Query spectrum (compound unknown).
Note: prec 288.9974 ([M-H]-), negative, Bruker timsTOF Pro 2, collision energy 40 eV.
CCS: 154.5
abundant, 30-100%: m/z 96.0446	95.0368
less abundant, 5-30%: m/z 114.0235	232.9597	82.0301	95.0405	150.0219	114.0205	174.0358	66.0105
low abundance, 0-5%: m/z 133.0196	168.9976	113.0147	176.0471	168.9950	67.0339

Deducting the [M-H]- adduct from the precursor gives 288.9974 + 1.0073 = 290.0047 Da.
Of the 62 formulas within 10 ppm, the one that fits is C9H8ClFN4O2S (+2.2 ppm, RDBE 7).
Here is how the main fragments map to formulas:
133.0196 C2H5N4OS-, loss of C7H2ClFO
95.0368 C3H3N4-, loss of C6H4ClFO2S
66.0105 C2N3-, loss of C7H7ClFNO2S
Final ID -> Cn1ncnc1NS(=O)(=O)c1ccc(F)cc1Cl | C9H8ClFN4O2S
